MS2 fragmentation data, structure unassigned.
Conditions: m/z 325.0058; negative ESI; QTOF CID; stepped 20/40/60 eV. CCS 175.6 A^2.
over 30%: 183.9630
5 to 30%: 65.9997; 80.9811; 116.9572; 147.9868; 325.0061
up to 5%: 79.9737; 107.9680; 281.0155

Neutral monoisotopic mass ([M-H]-): 325.0058 + 1.0073 = 326.0131 Da
Elemental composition C13H11ClN2O4S (+0.8 ppm, RDBE 9), picked from 113 formulas within 10 ppm.
Explaining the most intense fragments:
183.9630 C7H3ClNOS-, loss of C6H7NO3
147.9868 C7H2NOS-, loss of C6H8ClNO3
116.9572 C4H2ClS-, loss of C9H8N2O4
80.9811 C4HS-, loss of C9H9ClN2O4
79.9737 C4S-, loss of C9H10ClN2O4
65.9997 C3NO-, loss of C10H10ClNO3S
Annotation: O=C(O)C1CCN(C(=O)c2cc(-c3ccc(Cl)s3)on2)C1, C13H11ClN2O4S
